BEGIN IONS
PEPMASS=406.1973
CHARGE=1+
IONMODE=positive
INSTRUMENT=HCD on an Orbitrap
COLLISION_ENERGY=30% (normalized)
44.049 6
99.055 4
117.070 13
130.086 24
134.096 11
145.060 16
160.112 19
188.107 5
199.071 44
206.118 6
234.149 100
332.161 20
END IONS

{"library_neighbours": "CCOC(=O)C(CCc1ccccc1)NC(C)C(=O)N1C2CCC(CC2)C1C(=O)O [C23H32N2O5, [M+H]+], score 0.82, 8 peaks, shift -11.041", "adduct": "[M+H]+", "formula": "C20H27N3O6", "rdbe": "9", "class": "Organic acids and derivatives > Carboxylic acids and derivatives > Amino acids, peptides, and analogues", "smiles": "CCOC(=O)C(CCc1ccccc1)NC(C)C(=O)N1C(=O)N(C)CC1C(=O)O", "name": "imidapril"}
